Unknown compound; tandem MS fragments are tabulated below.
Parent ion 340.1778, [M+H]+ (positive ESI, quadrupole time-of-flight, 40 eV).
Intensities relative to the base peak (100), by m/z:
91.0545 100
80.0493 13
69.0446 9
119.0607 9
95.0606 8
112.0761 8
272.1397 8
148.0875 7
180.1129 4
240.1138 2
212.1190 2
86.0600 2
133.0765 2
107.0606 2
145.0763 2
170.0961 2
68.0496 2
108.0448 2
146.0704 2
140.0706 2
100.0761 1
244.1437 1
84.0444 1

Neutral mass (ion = [M+H]+): 340.1778 - 1.0073 = 339.1705 Da.
Within 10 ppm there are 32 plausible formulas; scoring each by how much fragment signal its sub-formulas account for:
C15H22FN5O3 -0.4 ppm, 94%
C16H26N3O3P -1.9 ppm, 94%
C18H21N5O2 +2.9 ppm, 100%
C13H22ClN9 +5.5 ppm, 99%
C13H19F2N9 -7.7 ppm, 95%
Scoring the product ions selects C18H21N5O2 (mass error +2.9 ppm, RDBE 11).
Taking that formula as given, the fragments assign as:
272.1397 C15H18N3O2+, loss of C3H4N2
180.1129 C9H14N3O+, loss of C9H8N2O
148.0875 C8H10N3+, loss of C10H12N2O2
119.0607 C7H7N2+, loss of C11H15N3O2
112.0761 C6H10NO+, loss of C12H12N4O
95.0606 C5H7N2+, loss of C13H15N3O2
91.0545 C7H7+, loss of C11H15N5O2; benzyl/tropylium
80.0493 C5H6N+, loss of C13H16N4O2
69.0446 C3H5N2+, loss of C15H17N3O2
Matched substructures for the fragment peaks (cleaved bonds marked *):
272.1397 *C1CC(OC)CN1Cc1nc(Cc2ccccc2)no1
180.1129 *CN1CC(OC)CC1c1ncc[nH]1
148.0875 *CN1CC(*)CC1c1ncc[nH]1
112.0761 *CN1CC(OC)CC1*
Best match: o1nc(Cc2ccccc2)nc1CN1CC(OC)CC1c1ncc[nH]1 [C18H21N5O2]
